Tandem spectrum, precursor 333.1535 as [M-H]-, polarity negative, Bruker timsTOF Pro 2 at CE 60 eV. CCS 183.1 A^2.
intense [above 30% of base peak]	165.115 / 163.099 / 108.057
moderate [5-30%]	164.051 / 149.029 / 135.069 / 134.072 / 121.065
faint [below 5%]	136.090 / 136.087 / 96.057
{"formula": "C17H20F2N4O", "fragments": "165.115 C8H13N4-; 163.099 C8H11N4-; 108.057 C5H6N3-", "smiles": "Cc1nc(C2CCN(C(=O)C(C)c3c(F)cccc3F)CC2)n[nH]1"}
